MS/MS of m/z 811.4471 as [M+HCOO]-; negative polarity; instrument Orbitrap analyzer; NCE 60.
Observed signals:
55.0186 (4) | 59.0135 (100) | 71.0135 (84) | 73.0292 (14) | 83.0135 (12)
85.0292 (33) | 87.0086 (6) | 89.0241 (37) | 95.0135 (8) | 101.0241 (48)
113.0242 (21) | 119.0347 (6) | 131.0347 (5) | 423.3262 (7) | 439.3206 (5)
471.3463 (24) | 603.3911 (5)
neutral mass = 766.4503
precursor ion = C42H67O15-
fragments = 101.0241 C4H5O3-; 89.0241 C3H5O3-; 85.0292 C4H5O2-; 71.0135 C3H3O2-; 59.0135 C2H3O2-
diagnostic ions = 113.0242 = hexuronic-acid or hexose ring fragment; 59.0135 = acetate or sugar cross-ring ion
formula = C41H66O13
rdbe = 9
class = Lipids and lipid-like molecules > Prenol lipids > Triterpenoids
np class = Terpenoids; Triterpenoids
groups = carboxylic acid; alcohol; glycoside
name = Cauloside C
smiles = C(O)C1(C)C(OC2OCC(O)C(O)C2OC2OC(CO)C(O)C(O)C2O)CCC2(C)C1CCC1(C)C2CC=C2C3CC(C)(C)CCC3(C(=O)O)CCC21C
reported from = Hedera taurica, Caulophyllum thalictroides, Caulophyllum robustum, among others
